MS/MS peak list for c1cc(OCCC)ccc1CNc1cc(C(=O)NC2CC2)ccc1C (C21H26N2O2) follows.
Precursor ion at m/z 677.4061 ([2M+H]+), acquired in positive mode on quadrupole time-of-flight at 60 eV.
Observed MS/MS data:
	107.050   43
	120.081   2
	147.081   7
	148.077   5
	149.097   48
	203.119   8
	254.154   2
	282.150   100
